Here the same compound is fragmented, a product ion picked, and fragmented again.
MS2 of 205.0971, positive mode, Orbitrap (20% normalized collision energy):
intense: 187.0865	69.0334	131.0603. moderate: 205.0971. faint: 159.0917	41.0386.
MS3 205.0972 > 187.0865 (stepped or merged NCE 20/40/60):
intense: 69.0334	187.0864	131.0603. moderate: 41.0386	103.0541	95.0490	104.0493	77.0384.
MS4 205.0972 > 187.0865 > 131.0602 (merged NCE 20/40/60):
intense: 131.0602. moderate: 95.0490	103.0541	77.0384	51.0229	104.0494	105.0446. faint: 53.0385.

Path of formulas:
C11H13N2O2+ -(H2O)-> C11H11N2O+ -(C3H4O)-> C8H7N2+
ADDUCT: [M+H]+
FORMULA: C11H12N2O2
SMILES: C(C(C)C(=O)O)n1ncc2ccccc21
